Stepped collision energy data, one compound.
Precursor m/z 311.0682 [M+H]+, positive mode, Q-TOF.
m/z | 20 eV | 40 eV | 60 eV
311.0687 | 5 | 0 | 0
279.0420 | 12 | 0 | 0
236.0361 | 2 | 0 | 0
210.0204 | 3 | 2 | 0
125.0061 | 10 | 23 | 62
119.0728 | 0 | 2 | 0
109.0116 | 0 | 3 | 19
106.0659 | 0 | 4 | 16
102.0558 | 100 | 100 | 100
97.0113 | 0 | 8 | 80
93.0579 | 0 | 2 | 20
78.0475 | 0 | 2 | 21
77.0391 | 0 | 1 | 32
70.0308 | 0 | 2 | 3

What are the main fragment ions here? 279.0420 C10H10F3N2O2S+, 125.0061 C6H5OS+, 102.0558 C4H8NO2+, 77.0391 C6H5+
Assigned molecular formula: C11H13F3N2O3S
Candidate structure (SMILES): COC(=O)NCCN=S(=O)(c1ccccc1)C(F)(F)F
